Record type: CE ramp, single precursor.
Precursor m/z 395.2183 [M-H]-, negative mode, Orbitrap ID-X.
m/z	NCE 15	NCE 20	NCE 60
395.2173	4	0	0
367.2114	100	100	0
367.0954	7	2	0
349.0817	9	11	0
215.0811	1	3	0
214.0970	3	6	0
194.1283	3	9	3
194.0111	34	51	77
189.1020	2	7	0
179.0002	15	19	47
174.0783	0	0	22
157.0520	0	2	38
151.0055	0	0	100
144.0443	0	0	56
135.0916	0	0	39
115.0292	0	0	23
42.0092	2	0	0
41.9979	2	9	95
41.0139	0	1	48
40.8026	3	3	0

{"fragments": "41.9979 CNO-", "formula": "C21H28N6O2", "smiles": "C1CCC(CC(=O)NCCc2c[nH]c3ccc(OC)cc23)(Cn2cnnn2)CC1"}
